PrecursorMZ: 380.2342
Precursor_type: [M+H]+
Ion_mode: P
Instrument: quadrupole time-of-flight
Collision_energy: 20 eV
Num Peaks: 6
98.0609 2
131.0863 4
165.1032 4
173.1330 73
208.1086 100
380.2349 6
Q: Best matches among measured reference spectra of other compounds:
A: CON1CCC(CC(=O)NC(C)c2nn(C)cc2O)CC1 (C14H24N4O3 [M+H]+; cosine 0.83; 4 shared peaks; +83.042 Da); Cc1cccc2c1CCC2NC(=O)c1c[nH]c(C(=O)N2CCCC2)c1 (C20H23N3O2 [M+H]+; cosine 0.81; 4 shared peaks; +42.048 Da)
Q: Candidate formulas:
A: C15H31ClFN7O (+1.7 ppm), C23H29N3O2 (+2.5 ppm), C13H27F2N9O2 (+3.5 ppm); 35 CHNOPSFCl formulas within 10 ppm
Q: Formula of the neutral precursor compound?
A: C23H29N3O2
Q: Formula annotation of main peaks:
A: 208.1086 C10H14N3O2+; 173.1330 C13H17+; 131.0863 C10H11+
Q: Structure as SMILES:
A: [nH]1cc(C(=O)NC2CCCc3ccc(C(C)C)cc32)cc1C(=O)N1CCCC1
Q: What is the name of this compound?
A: N-[(1S)-7-(propan-2-yl)-1,2,3,4-tetrahydronaphthalen-1-yl]-5-(pyrrolidine-1-carbonyl)-1H-pyrrole-3-carboxamide
